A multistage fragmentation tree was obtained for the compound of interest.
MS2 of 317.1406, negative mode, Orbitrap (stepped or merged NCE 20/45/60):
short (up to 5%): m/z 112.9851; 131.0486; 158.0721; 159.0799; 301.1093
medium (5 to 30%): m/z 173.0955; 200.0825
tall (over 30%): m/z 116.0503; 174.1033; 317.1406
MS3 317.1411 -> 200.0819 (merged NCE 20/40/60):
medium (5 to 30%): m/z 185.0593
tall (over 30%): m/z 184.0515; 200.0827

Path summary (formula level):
C19H17N4O- -(C8H7N)-> C11H10N3O-
Adduct	[M-H]-
Formula	C19H18N4O
Smiles	CC(C)c1nc2ccc(NC(=O)c3cccc4[nH]ccc34)cc2[nH]1
Name	EiM08-38465
